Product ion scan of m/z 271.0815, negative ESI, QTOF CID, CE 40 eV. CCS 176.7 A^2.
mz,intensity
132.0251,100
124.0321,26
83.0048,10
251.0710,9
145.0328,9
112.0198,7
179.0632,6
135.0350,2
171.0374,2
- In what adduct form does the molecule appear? [M-H]-
- Anyone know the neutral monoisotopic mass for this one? 272.0885
- what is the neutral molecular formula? C11H11F3N4O
- what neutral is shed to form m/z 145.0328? C7H7FO
- Proposed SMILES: COc1ccc(F)cc1CNc1nnc(C(F)F)[nH]1
